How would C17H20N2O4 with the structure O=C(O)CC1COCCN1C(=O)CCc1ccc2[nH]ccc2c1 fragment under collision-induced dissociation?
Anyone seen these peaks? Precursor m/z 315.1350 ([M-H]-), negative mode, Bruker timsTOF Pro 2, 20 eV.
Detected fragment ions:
{144.067, 100} [C6H10NO3-] {213.104, 18} [C13H13N2O-] {271.145, 5} [C16H19N2O2-] {315.135, 29} [C17H19N2O4-]
CCS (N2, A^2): 171.7
